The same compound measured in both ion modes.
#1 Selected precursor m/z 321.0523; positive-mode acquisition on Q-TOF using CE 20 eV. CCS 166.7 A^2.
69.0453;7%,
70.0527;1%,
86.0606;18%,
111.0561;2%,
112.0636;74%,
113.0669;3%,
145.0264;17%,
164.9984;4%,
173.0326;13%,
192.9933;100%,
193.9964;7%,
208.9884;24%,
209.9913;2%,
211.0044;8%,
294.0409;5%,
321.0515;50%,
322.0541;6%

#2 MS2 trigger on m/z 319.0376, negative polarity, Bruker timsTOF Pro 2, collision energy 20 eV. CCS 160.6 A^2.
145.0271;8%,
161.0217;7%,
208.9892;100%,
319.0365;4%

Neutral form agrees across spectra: 320.0450 from 321.0523 as [M+H]+, 320.0449 from 319.0376 as [M-H]-.
Formula: C12H11F3N2O3S
Fragments: from the [M-H]- precursor, 208.9892 C7H4F3O2S-; 145.0271 C7H4F3-
Smiles: Cc1noc(C)c1NS(=O)(=O)c1ccc(C(F)(F)F)cc1
Name: N-(3,5-dimethyl-1,2-oxazol-4-yl)-4-(trifluoromethyl)benzene-1-sulfonamide
